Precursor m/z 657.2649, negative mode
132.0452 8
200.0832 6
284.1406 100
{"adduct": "[2M-H]-", "formula": "C17H19N3O4", "smiles": "O=C(O)Cc1cccc(NC(=O)c2ccn(C3CCOCC3)n2)c1", "instrument": "Bruker timsTOF Pro 2", "collision_energy": "60 eV", "ccs": "248.7"}
